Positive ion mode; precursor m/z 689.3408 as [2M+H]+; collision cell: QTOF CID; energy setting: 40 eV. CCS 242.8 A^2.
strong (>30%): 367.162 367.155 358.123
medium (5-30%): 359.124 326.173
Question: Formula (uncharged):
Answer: C15H22F2N4O3
